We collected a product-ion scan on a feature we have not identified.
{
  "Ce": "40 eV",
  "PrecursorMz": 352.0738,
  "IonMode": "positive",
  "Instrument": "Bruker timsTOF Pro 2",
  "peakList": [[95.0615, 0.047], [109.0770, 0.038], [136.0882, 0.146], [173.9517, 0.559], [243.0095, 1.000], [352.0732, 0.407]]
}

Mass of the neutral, [M+H]+ basis: 352.0738 - 1.0073 = 351.0665 Da
Formula: C15H15Cl2N5O, +3.3 ppm, RDBE 10 (one of 113 candidates at 10 ppm).
Major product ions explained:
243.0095 C10H9Cl2N2O+, loss of C5H7N3
173.9517 C6H2Cl2NO+, loss of C9H14N4
95.0615 C5H7N2+, loss of C10H9Cl2N3O
In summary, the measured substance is Cc1nccc(N2CCN(C(=O)c3c(Cl)cncc3Cl)CC2)n1, of composition C15H15Cl2N5O.
